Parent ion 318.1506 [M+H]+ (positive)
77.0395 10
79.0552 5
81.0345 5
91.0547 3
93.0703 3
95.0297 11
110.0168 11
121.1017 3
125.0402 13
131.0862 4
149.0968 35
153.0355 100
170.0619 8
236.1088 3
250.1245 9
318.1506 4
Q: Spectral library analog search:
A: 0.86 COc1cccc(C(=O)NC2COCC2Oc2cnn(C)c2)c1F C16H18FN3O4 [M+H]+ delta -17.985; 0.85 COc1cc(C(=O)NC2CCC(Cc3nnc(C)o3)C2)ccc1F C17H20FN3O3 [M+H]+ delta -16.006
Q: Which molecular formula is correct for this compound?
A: C18H20FNO3
Q: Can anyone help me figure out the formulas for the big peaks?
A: 250.1245 C14H17FNO2+; 153.0355 C8H6FO2+; 125.0402 C7H6FO+; 110.0168 C6H3FO+; 95.0297 C6H4F+
Q: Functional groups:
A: amide; methoxy; benzene ring; furan; aryl fluoride
Q: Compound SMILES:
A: COc1cccc(C(=O)N2CCCCCC2c2ccco2)c1F
Q: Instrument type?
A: Bruker timsTOF Pro 2
Q: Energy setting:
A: 20/40/60 eV combined
Q: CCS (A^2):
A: 169.4
